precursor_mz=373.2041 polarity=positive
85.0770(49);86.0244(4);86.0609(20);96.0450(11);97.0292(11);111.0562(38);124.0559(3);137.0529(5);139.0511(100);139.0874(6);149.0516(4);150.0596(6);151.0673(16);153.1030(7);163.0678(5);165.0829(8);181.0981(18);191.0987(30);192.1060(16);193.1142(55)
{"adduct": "[M+H]+", "formula": "C20H25FN4O2", "smiles": "CCCc1noc(CCCC(=O)N2CCN(C3CC3)c3ccc(F)cc32)n1", "name": "1-(4-cyclopropyl-7-fluoro-1,2,3,4-tetrahydroquinoxalin-1-yl)-4-(3-propyl-1,2,4-oxadiazol-5-yl)butan-1-one", "instrument": "Bruker timsTOF Pro 2", "collision_energy": "40 eV", "ccs": "192.7"}
